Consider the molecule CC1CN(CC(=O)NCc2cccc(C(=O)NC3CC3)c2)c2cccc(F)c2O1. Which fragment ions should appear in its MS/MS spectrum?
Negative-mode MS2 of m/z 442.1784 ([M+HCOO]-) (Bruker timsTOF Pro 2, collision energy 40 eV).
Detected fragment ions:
125.0284 <20> / 126.0361 <7> / 136.0204 <34> / 138.0361 <15> / 160.0779 <7> / 166.0309 <5> / 178.0673 <5> / 180.0831 <27> / 206.0624 <59> / 215.0826 <14> / 299.1198 <13> / 396.1719 <100>
Ion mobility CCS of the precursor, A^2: 203.4
